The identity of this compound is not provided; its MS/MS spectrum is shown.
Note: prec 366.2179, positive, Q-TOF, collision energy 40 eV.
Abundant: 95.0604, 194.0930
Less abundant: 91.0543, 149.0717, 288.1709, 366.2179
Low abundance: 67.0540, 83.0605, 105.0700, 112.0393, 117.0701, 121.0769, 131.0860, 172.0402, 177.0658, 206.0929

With [M+H]+ as the ion type, we get M = 366.2179 - 1.0073 = 365.2106.
Elemental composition C22H27N3O2 (+0.8 ppm, RDBE 11), picked from 33 formulas within 10 ppm.
Fragment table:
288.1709 C16H22N3O2+, loss of benzene (C6H6)
194.0930 C9H12N3O2+, loss of C13H16
149.0717 C8H9N2O+, loss of C14H19NO
95.0604 C5H7N2+, loss of C17H21NO2
91.0543 C7H7+, loss of C15H21N3O2; benzyl/tropylium
Fragment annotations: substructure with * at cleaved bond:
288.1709 *C1CCC(CN2C(=O)CC(Cc3cnn(C)c3)C2=O)CC1
194.0930 *N1C(=O)CC(Cc2cnn(C)c2)C1=O
95.0604 *Cc1cnn(C)c1
91.0543 *C(*)c1ccccc1
Pretty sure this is C1CC(c2ccccc2)CCC1CN1C(=O)CC(Cc2cnn(C)c2)C1=O - formula checks out as C22H27N3O2.
